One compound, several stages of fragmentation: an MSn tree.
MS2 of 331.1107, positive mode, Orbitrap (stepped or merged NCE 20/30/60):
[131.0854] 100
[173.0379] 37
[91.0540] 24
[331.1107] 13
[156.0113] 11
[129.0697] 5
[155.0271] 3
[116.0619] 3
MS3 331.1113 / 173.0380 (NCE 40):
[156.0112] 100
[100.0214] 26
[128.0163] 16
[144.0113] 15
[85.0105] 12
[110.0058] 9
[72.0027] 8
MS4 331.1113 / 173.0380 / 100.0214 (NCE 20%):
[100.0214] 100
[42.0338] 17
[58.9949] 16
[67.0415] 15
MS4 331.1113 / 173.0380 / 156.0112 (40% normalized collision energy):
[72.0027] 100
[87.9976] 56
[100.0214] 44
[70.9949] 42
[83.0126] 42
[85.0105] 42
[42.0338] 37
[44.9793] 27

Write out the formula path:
C17H19N2O3S+, minus C11H10O gives C6H9N2O2S+, minus C2H3NO2 gives C4H6NS+
C17H19N2O3S+, minus C11H10O gives C6H9N2O2S+, minus H3N gives C6H6NO2S+
1. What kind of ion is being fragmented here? [M+H]+
2. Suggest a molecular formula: C17H18N2O3S
3. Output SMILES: Cc1nc(CNC(=O)C2CCCc3ccccc32)sc1C(=O)O
